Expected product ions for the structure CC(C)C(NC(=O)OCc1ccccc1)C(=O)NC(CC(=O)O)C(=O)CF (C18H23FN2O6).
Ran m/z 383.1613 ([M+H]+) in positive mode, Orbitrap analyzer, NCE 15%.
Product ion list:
short [below 5%]:
150.0562 [C5H9FNO3+]
medium [5-30%]:
72.0808 [C4H10N+]	240.1033	339.1714 [C17H24FN2O4+]
tall [above 30% of base peak]:
91.0542 [C7H7+]	162.1278 [C11H16N+]
